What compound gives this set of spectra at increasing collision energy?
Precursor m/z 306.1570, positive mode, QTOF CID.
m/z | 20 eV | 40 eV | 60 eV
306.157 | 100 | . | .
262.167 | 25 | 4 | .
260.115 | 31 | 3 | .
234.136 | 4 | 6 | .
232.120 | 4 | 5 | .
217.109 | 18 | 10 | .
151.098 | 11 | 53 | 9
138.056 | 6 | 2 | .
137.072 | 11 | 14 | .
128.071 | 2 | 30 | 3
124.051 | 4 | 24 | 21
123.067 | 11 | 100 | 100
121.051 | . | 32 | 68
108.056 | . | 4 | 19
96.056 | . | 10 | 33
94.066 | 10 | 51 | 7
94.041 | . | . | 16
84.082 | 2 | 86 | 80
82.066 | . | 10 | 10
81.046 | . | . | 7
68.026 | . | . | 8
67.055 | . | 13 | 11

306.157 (C14H20N5O3+) is most intense at low collision energy but is overtaken by 123.067 (C5H7N4+) at high collision energy.
Give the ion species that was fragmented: [M+H]+. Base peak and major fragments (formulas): 262.167 C13H20N5O+, 260.115 C12H14N5O2+, 217.109 C11H13N4O+, 151.098 C7H11N4+, 137.072 C7H9N2O+, 128.071 C6H10NO2+, 123.067 C5H7N4+, 121.051 C5H5N4+. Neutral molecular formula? C14H19N5O3. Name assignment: ethyl 3-[3-(4-methyl-1H-imidazol-2-yl)-1,2,4-oxadiazol-5-yl]piperidine-1-carboxylate. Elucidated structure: CCOC(=O)N1CCCC(c2nc(-c3nc(C)c[nH]3)no2)C1.
